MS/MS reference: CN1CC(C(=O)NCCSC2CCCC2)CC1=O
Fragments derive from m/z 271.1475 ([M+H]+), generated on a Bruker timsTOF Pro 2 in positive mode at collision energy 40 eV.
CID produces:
61.011=5  67.055=2  69.070=23  70.065=9  82.029=4  98.060=100  100.039=22  126.055=76  129.072=7  160.043=3
CCS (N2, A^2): 169.0
